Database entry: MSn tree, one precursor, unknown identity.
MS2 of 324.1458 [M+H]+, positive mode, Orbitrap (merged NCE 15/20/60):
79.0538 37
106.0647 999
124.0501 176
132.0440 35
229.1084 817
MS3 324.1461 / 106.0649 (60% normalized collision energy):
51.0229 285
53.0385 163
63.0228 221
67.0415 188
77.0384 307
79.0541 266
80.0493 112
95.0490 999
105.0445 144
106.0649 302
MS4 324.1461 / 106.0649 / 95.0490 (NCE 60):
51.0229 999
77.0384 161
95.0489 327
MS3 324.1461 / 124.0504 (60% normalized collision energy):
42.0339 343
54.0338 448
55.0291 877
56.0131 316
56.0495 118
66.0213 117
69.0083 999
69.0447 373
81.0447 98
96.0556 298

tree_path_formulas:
C17H18N5O2+, minus C10H10N4O2 gives C7H8N+
C17H18N5O2+, minus C12H12N2O gives C5H6N3O+
Predicted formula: C17H17N5O2. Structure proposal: Cc1cn[nH]c1NC(=O)Nc1ccc(Cn2ccccc2=O)cc1.
